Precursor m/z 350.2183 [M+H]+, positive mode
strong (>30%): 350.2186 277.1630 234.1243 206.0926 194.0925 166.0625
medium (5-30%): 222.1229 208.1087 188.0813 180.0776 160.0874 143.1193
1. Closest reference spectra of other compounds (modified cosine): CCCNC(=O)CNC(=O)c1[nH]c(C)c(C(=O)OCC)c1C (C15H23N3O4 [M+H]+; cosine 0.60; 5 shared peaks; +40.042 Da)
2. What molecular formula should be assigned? C17H27N5O3
3. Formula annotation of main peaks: 234.1243 C12H16N3O2+, 206.0926 C10H12N3O2+, 194.0925 C9H12N3O2+, 188.0813 C10H10N3O+, 180.0776 C8H10N3O2+, 166.0625 C7H8N3O2+, 160.0874 C9H10N3+, 143.1193 C7H15N2O+
4. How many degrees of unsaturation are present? 7
5. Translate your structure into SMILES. CCOC(=O)c1cnc(N2CCCN(CC(=O)N(C)C)CC2)nc1C
6. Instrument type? Bruker timsTOF Pro 2
7. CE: stepped 20/40/60 eV
8. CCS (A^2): 184.6
